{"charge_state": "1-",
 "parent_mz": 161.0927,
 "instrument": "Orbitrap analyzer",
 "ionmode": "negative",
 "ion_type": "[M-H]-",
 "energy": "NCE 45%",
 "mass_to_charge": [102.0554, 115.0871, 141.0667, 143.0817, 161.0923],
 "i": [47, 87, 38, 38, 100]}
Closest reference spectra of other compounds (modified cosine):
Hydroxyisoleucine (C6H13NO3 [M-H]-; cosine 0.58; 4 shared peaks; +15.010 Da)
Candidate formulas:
C6H14N2O3 (-2.9 ppm)
Formula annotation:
C6H14N2O3
Losses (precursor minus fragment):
H2O (water) to 143.0817, CH2O2 (formic acid (or H2O + CO)) to 115.0871
Class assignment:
Carboxylic acids and derivatives
Known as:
5-hydroxylysine
Top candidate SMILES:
NCC(O)CCC(N)C(=O)O
